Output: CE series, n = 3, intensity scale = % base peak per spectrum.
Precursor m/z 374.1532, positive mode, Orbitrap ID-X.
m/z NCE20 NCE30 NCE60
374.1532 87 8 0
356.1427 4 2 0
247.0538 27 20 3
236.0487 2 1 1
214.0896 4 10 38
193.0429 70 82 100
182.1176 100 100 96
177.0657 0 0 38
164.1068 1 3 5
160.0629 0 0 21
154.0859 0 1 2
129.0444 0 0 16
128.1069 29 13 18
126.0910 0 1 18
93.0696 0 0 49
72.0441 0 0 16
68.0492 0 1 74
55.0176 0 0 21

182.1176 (C10H16NO2+) is most intense at low collision energy but is overtaken by 193.0429 (C9H9N2OS+) at high collision energy.
So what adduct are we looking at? [M+H]+. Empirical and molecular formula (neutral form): C19H23N3O3S. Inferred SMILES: O=C(CCSCc1nc(=O)c2ccccc2[nH]1)N1C2CCC1CC(O)C2. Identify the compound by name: 2-{[(3-{3-hydroxy-8-azabicyclo[3.2.1]octan-8-yl}-3-oxopropyl)sulfanyl]methyl}-3,4-dihydroquinazolin-4-one.
